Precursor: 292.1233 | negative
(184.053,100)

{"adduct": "[M-H]-", "formula": "C13H19N5OS", "name": "N-[(4,5-dimethyl-1H-imidazol-2-yl)methyl]-3-(oxan-4-yl)-1,2,4-thiadiazol-5-amine", "smiles": "Cc1nc(CNc2nc(C3CCOCC3)ns2)[nH]c1C", "instrument": "Bruker timsTOF Pro 2", "collision_energy": "20 eV", "ccs": "197.0"}
